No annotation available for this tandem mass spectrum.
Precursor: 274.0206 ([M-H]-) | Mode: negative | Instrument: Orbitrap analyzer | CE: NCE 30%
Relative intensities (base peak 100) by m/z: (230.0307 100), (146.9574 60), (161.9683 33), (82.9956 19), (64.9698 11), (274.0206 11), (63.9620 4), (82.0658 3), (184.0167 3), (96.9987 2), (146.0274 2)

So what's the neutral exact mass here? 275.0286
What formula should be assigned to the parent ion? C10H12NO4S2-
For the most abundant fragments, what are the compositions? 230.0307 C9H12NO2S2-, 161.9683 C4H4NO2S2-, 146.9574 C4H3O2S2-, 82.9956 C4H3S-, 82.0658 C5H8N-, 64.9698 HO2S-, 63.9620 O2S-
Formula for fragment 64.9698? HO2S-
What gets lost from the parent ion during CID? CO2 (carbon dioxide) to 230.0307
Which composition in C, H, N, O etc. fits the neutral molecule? C10H13NO4S2
Double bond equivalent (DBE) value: 5
Functional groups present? carboxylic acid; sulfonamide; piperidine; thiophene
Structure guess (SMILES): O=C(O)C1CCN(S(=O)(=O)c2cccs2)CC1
